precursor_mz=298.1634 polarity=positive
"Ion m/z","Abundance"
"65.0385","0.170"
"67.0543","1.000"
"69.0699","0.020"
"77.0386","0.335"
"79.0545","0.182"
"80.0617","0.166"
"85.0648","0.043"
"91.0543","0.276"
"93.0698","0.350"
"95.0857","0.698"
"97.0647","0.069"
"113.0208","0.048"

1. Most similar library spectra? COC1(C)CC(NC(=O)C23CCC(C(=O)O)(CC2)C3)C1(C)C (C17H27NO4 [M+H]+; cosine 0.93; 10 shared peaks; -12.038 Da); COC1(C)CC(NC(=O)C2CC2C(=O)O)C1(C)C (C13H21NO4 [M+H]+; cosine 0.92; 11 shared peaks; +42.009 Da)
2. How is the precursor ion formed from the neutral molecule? [M+H]+
3. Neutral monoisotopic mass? 297.1552
4. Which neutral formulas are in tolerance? C13H22F3NO3 (+3.2 ppm), C13H25F2NO2S (-4.3 ppm), C16H19N5O (-9.5 ppm); 19 CHNOPSFCl formulas within 10 ppm
5. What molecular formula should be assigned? C13H22F3NO3
6. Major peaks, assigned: 97.0647 C6H9O+, 95.0857 C7H11+, 93.0698 C7H9+, 91.0543 C7H7+, 80.0617 C6H8+, 79.0545 C6H7+, 67.0543 C5H7+, 65.0385 C5H5+
7. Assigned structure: COC1(C)CC(NC(=O)CCOCC(F)(F)F)C1(C)C
8. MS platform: Bruker timsTOF Pro 2
9. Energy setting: 60 eV
10. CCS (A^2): 168.5
